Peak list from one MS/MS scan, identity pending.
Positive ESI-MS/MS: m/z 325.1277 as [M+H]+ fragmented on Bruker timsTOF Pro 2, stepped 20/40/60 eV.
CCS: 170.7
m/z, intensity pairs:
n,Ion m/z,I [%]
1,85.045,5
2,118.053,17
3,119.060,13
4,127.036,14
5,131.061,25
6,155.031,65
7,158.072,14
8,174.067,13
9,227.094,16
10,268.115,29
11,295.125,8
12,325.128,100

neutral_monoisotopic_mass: 324.1198
Elemental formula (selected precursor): C15H16F3N4O+
Give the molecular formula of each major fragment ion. 131.061 C8H7N2+, 119.060 C7H7N2+, 118.053 C7H6N2+
The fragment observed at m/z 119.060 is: C7H7N2+
Name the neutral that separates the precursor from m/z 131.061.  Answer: C7H9F3N2O
Based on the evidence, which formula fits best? C15H15F3N4O
Degree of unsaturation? 9
Identify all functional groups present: benzene ring, imidazole, trifluoromethyl
Which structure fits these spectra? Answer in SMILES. CCC(CC(F)(F)F)c1nc(Cn2cnc3ccccc32)no1
